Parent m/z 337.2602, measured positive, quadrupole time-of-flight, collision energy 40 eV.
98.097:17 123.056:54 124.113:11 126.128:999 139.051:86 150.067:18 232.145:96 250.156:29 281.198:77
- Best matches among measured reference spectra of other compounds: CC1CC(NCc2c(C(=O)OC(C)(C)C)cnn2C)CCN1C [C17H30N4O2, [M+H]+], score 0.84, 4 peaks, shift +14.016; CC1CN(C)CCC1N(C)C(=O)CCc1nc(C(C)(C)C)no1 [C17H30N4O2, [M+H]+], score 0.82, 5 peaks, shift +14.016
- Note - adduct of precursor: [M+H]+
- Candidate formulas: C18H32N4O2 (+1.2 ppm), C15H33FN4O3 (-2.2 ppm), C16H37N2O3P (-3.7 ppm), C18H37FO2S (+9.2 ppm); 13 CHNOPSFCl formulas within 10 ppm
- What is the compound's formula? C18H32N4O2
- Parent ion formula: C18H33N4O2+
- Substructures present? ester, secondary amine, tertiary amine, piperidine, pyrazole
- Candidate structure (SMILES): CN1CCC(C)(CNCc2c(C(=O)OC(C)(C)C)cnn2C)CC1
